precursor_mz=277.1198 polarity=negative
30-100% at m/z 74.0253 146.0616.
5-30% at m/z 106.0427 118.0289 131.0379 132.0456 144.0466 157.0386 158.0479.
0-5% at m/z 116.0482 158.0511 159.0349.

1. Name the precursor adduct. [M-H]-
2. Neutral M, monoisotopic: 278.1267
3. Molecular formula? C14H18N2O4
4. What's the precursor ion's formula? C14H17N2O4-
5. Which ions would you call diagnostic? 74.0253 = glycinate
6. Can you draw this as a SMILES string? C(=O)(O)CNC(=O)CN1CCCc2cccc(OC)c21
7. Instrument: Bruker timsTOF Pro 2
8. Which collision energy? 60 eV
9. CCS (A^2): 170.3
